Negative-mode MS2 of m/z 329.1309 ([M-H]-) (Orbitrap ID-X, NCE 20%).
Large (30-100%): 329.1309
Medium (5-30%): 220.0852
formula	C18H19FN2O3
rdbe	10
groups	amide; benzene ring; pyridine; aryl fluoride
smiles	N(C(=O)C1CCCOC1)c1ccc(=O)n(Cc2cccc(F)c2)c1
